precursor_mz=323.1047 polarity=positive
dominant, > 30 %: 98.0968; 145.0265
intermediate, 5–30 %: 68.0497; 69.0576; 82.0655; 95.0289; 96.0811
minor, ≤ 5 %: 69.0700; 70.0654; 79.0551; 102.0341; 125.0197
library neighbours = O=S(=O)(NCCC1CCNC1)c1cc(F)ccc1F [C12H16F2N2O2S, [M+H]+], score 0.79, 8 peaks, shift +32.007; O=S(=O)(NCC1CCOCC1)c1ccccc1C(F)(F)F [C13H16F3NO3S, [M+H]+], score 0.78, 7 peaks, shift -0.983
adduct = [M+H]+
candidate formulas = C10H16ClF5N4 (-2.9 ppm), C13H17F3N2O2S (+3.5 ppm), C11H14N8O2S (+4.3 ppm), C11H19F4O4P (+5.3 ppm), C15H15F5O2 (-5.6 ppm); 70 CHNOPSFCl formulas within 10 ppm
formula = C13H17F3N2O2S
fragments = 145.0265 C7H4F3+; 98.0968 C6H12N+; 96.0811 C6H10N+
smiles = N(CCC1CCNC1)S(=O)(=O)c1ccccc1C(F)(F)F
instrument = Bruker timsTOF Pro 2
collision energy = 60 eV
ccs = 165.5
